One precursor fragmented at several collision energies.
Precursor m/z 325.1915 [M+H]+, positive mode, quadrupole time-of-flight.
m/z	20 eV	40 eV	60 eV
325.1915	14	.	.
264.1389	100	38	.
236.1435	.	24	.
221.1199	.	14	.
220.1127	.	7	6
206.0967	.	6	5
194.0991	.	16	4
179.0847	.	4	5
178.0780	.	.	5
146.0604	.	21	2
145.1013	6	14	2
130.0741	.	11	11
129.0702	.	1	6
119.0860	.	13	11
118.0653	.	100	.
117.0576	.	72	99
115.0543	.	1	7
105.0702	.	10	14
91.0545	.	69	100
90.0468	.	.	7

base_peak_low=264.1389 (C18H18NO+); base_peak_high=91.0545 (C7H7+)
FRAGMENTS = 264.1389 C18H18NO+; 236.1435 C17H18N+; 221.1199 C16H15N+; 146.0604 C9H8NO+; 145.1013 C11H13+; 119.0860 C9H11+; 118.0653 C8H8N+; 117.0576 C8H7N+
FORMULA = C20H24N2O2
NAME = N-(2-hydroxyethyl)-3-{[3-(3-methylphenyl)cyclobutyl]amino}benzamide
SMILES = Cc1cccc(C2CC(Nc3cccc(C(=O)NCCO)c3)C2)c1
